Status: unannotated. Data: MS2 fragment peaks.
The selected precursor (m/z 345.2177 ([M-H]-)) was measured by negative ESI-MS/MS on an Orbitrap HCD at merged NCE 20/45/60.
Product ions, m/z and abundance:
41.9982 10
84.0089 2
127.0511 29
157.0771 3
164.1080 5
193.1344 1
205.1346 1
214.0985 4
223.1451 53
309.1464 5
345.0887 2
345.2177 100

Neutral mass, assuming [M-H]-: 345.2177 + 1.0073 = 346.2250 Da.
Formula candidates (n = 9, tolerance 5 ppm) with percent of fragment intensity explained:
C15H31ClN6O +0.5 ppm, 61%
C14H31N6O2P +1.1 ppm, 90%
C20H30N2O3 -1.9 ppm, 92%
C13H27FN8O2 +2.5 ppm, 90%
The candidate C20H30N2O3 wins on explained fragment intensity; error -1.9 ppm, RDBE 7.
Top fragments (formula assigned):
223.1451 C12H19N2O2-, loss of C8H10O
164.1080 C10H14NO-, loss of C10H15NO2
127.0511 C5H7N2O2-, loss of C15H22O
41.9982 CNO-, loss of C19H29NO2; cyanate
What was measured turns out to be O=C(NC1COCC1NC(=O)C1CCC=CCC1)C1CCC=CCC1, i.e. C20H30N2O3.
